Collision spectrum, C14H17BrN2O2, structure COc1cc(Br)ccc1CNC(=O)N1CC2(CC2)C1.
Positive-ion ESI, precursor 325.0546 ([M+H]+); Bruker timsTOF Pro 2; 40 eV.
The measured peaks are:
(89.0395,0.04) (90.0473,0.11) (92.0630,0.03) (168.9655,1.00) (170.9826,0.03) (196.9722,0.04) (198.9760,0.65)
Ion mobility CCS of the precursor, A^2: 170.2
